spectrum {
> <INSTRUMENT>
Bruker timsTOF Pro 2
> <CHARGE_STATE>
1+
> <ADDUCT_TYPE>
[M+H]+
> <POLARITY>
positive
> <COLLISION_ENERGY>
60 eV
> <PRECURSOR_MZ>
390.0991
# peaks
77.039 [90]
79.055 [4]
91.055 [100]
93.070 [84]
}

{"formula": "C17H18F3NO4S", "name": "1-[6-(trifluoromethyl)-3,4-dihydro-2H-1,4-benzoxazine-4-carbonyl]-6lambda6-thiaspiro[2.5]octane-6,6-dione", "smiles": "O=C(C1CC12CCS(=O)(=O)CC2)N1CCOc2ccc(C(F)(F)F)cc21"}
